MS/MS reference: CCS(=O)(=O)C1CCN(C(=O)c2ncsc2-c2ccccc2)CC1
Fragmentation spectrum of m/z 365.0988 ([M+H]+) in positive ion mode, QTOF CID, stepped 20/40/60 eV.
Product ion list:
m/z 188.017[100.0]|365.100[35.4]|133.011[25.5]|89.039[9.3]|160.022[7.9]|116.050[3.2]|206.028[3.0]|161.006[2.6]
